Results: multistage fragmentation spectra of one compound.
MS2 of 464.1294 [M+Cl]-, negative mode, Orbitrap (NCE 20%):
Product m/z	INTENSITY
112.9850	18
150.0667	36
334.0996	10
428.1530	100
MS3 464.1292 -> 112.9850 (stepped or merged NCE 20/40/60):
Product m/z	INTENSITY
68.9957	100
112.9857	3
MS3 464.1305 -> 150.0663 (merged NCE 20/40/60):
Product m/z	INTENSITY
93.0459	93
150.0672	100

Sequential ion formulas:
C24H20ClFN5O2- -(C17H12ClFN2O)-> C7H8N3O-
- MolecularFormula: C24H20FN5O2
- Translate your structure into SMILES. O=C(Cc1cn(-c2ccccc2)nc1-c1ccc(F)cc1)NCC(=O)Nc1cccnc1
